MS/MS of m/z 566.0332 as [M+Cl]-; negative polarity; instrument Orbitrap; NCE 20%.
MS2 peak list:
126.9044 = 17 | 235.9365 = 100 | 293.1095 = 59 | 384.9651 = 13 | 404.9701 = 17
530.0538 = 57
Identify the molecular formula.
C21H21F3IN3O2
What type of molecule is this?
Benzene and substituted derivatives / Benzoic acids and derivatives
Groups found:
amide; alcohol; secondary amine; aniline nitrogen; benzene ring; piperidine; aryl fluoride
Title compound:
Cobimetinib
Enter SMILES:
O=C(c1ccc(F)c(F)c1Nc1ccc(I)cc1F)N1CC(O)(C2CCCCN2)C1
